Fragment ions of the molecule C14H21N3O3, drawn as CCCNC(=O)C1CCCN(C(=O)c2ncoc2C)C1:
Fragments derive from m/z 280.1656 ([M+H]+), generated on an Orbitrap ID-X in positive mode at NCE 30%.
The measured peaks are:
    84.0808   3
    110.0238   14
    112.0758   3
    113.0598   2
    128.0343   100
    138.0552   3
    153.1388   67
    154.1228   2
    193.0976   8
    220.1086   4
    221.0926   24
    262.1556   3
    280.1661   4
